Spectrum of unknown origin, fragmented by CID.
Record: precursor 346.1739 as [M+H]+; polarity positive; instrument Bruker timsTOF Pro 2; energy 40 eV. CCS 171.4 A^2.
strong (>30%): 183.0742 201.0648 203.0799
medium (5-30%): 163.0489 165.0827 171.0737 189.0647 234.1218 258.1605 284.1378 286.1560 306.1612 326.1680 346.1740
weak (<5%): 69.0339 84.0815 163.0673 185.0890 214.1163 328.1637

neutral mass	345.1664
precursor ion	C16H23F3N3O2+
fragments	326.1680 C16H22F2N3O2+, 306.1612 C16H21FN3O2+, 286.1560 C16H20N3O2+, 284.1378 C14H17F3N3+, 234.1218 C10H15F3N3+, 203.0799 C9H10F3N2+, 165.0827 C9H10FN2+, 163.0489 C6H6F3N2+
neutral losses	FH (hydrogen fluoride) to 326.1680
formula	C16H22F3N3O2
rdbe	6
groups	amide; imidazole; trifluoromethyl
smiles	CC1OCCC1C(=O)N(C)CC1CCc2nc(C(F)(F)F)cn2C1
name	N,2-dimethyl-N-{[2-(trifluoromethyl)-5H,6H,7H,8H-imidazo[1,2-a]pyridin-6-yl]methyl}oxolane-3-carboxamide
